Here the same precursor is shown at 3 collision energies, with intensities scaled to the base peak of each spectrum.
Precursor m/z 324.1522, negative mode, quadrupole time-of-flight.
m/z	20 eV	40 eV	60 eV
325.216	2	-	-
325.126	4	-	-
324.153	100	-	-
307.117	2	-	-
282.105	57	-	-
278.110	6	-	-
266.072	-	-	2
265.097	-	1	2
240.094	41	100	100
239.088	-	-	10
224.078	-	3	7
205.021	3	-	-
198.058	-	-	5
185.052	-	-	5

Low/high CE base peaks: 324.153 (C19H19FN3O-) / 240.094 (C14H11FN3-).
{"adduct": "[M-H]-", "fragments": "282.105 C16H13FN3O-, 240.094 C14H11FN3-", "formula": "C19H20FN3O", "smiles": "CC(=O)Nc1c(C)cccc1-c1nc2ccc(F)cc2n1C(C)C"}
